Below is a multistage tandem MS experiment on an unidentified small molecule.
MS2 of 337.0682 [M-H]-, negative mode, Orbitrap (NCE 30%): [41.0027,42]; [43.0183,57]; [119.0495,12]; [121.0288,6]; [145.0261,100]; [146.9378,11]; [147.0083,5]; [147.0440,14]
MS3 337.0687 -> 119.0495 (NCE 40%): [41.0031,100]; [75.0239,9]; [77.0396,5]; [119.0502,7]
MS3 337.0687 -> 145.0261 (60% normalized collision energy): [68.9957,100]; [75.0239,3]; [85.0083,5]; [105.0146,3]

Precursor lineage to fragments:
C17H12F3O4- -(C9H5F3O3)-> C8H7O-
C17H12F3O4- -(C10H8O4)-> C7H4F3-
{"formula": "C17H13F3O4", "smiles": "CC(OC(=O)c1ccccc1C(=O)O)c1ccccc1C(F)(F)F", "name": "2-((1-(2-(trifluoromethyl)phenyl)ethoxy)carbonyl)benzoic acid"}
